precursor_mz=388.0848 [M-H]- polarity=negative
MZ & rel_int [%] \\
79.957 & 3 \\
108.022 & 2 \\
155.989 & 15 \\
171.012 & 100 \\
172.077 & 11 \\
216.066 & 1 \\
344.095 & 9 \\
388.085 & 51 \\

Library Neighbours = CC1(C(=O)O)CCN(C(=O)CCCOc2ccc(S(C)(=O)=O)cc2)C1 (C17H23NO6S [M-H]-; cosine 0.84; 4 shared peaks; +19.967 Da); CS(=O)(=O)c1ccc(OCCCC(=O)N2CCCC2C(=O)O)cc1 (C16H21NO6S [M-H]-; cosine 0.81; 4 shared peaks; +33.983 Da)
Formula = C19H19NO6S
Precursor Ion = C19H18NO6S-
Fragments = 172.077 C11H10NO-, 171.012 C7H7O3S-, 155.989 C6H4O3S-
Class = Organoheterocyclic compounds > Indoles and derivatives > Indolyl carboxylic acids and derivatives
Groups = carboxylic acid, methoxy, benzene ring, indole
Name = Indeglitazar
Smiles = COc1ccc(S(=O)(=O)n2cc(CCC(=O)O)c3cc(OC)ccc32)cc1
Instrument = Orbitrap ID-X
Collision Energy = 20% (normalized)
